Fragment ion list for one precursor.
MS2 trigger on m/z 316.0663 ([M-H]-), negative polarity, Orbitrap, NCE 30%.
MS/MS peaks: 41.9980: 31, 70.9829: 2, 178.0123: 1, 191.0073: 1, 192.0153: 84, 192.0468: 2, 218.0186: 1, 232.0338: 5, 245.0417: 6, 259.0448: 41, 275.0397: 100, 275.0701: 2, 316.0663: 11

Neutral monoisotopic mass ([M-H]-): 316.0663 + 1.0073 = 317.0736 Da
Of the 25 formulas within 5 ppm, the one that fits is C14H12FN5OS (-3.4 ppm, RDBE 11).
Given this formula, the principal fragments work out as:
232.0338 C11H7FN3S-, loss of C3H4N2O
192.0153 C9H5FN2S-, loss of C5H6N3O
Interpreted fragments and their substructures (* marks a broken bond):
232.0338 *C(C)=NNc1nc(-c2ccc(F)cc2)cs1
192.0153 *Nc1nc(-c2ccc(F)cc2)cs1
With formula C14H12FN5OS, the structure that explains the spectrum is CC(=NNc1nc(-c2ccc(F)cc2)cs1)c1nonc1C.
